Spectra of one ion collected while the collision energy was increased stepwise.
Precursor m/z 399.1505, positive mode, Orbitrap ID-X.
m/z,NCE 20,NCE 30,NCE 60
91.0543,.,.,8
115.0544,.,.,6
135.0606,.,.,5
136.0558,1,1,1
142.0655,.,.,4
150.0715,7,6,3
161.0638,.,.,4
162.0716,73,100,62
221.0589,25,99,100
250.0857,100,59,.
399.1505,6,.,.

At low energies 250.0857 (C11H12F4NO+) dominates the spectrum; 221.0589 (C10H9F4O+) does so at high energies.
What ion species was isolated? [M+H]+
Determine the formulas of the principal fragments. 250.0857 C11H12F4NO+, 221.0589 C10H9F4O+, 162.0716 C10H9FN+
Deduce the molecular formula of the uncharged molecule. C20H19F5N2O
What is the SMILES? Fc1ccc2c(CCNCc3cccc(OCC(F)(F)C(F)F)c3)c[nH]c2c1
Q: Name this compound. Idalopirdine
